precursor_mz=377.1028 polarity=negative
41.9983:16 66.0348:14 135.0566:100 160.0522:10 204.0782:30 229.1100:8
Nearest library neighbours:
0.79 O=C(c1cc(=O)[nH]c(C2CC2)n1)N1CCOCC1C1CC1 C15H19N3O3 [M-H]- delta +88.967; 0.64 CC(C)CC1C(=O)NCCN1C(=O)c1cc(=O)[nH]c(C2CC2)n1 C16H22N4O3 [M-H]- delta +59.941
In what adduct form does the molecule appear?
[M+Cl]-
Which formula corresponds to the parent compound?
C17H18N4O4
Can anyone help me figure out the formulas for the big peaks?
204.0782 C10H10N3O2-, 135.0566 C7H7N2O-, 41.9983 CNO-
Deduced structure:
O=C(c1ccoc1)N1CCN(C(=O)c2cc(=O)[nH]c(C3CC3)n2)CC1
Which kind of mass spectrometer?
Orbitrap ID-X
Energy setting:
60% (normalized)
